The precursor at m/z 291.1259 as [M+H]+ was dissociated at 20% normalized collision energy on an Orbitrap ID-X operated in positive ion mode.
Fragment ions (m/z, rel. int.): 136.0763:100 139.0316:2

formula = C16H19ClN2O
precursor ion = C16H20ClN2O+
smiles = Cc1nc2c(o1)CCCC2NC(C)c1ccccc1Cl
